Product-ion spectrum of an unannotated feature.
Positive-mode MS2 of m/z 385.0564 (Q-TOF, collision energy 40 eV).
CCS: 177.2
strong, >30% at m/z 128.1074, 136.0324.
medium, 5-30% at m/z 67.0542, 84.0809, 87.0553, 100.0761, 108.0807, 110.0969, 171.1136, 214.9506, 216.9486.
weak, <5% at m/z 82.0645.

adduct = [M+H]+
fragments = 214.9506 C8H5BrFO+; 171.1136 C8H15N2O2+; 136.0324 C8H5FO+; 128.1074 C7H14NO+; 110.0969 C7H12N+; 100.0761 C5H10NO+; 87.0553 C3H7N2O+; 84.0809 C5H10N+
formula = C16H18BrFN2O3
rdbe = 8
groups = urea, benzene ring, aryl fluoride, aryl bromide
smiles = O=C(NC1COc2cc(F)c(Br)cc21)N1CCOCC2(CC2)C1
